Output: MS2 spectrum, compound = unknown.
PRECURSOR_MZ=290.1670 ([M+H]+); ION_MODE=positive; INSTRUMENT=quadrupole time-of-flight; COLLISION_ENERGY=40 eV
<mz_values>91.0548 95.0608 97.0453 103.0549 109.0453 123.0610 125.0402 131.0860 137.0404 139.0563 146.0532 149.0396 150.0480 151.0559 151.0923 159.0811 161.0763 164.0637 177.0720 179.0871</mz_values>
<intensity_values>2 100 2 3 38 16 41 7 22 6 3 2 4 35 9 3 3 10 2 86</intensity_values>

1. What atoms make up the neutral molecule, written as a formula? C16H20FN3O
2. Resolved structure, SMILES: Cn1cnc(CNC2CC(C)(C)Oc3ccc(F)cc32)c1
